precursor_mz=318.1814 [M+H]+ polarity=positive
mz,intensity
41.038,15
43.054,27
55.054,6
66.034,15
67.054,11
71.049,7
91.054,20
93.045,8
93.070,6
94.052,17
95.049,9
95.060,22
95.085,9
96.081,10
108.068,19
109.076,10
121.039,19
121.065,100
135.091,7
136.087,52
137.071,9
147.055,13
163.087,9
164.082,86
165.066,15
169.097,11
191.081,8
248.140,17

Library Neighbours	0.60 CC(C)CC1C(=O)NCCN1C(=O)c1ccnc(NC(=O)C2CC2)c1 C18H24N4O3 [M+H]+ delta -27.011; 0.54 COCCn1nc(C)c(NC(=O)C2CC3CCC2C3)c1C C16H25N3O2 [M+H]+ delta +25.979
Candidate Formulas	C17H23N3O3 (+0.6 ppm), C10H23N9OS (-1.6 ppm), C14H24FN3O4 (-3.0 ppm), C13H27F3NO2P (+3.1 ppm); 13 CHNOPSFCl formulas within 5 ppm
Formula	C17H23N3O3
Name	N-[4-(3-cyclopropylmorpholine-4-carbonyl)pyridin-2-yl]-2-methylpropanamide
Smiles	CC(C)C(=O)Nc1cc(C(=O)N2CCOCC2C2CC2)ccn1
Instrument	Orbitrap ID-X
Collision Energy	NCE 60
